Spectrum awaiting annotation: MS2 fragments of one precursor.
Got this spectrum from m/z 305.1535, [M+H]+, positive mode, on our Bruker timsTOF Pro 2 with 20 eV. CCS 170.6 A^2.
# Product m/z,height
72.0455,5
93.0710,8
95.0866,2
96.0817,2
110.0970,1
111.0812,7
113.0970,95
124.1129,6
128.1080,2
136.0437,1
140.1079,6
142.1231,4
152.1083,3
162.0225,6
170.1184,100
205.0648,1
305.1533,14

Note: [M+H]+ assumed; M = 305.1535 - 1.0073 = 304.1462 Da.
The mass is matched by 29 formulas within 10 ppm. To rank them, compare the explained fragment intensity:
C13H24N2O4S +1.8 ppm, 100%
C14H17FN6O +4.7 ppm, 100%
C11H18F2N6O2 +1.0 ppm, 97%
C13H21FN2O5 +9.1 ppm, 97%
Fragment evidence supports C13H24N2O4S and C14H17FN6O equally; accepted formula C13H24N2O4S at +1.8 ppm with RDBE 3.
Interpreting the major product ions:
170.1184 C9H16NO2+, loss of C4H9NO2S
162.0225 C5H8NO3S+, loss of C8H17NO
142.1231 C8H16NO+, loss of C5H9NO3S
140.1079 C8H14NO+, loss of C5H11NO3S
124.1129 C8H14N+, loss of C5H11NO4S
113.0970 C7H13O+, loss of C6H12N2O3S
111.0812 C7H11O+, loss of C6H14N2O3S
93.0710 C7H9+, loss of C6H16N2O4S
72.0455 C3H6NO+, loss of C10H19NO3S
Structure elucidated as CN(CCC1CCOCC1)C(=O)N1CCS(=O)(=O)CC1; its formula is C13H24N2O4S.
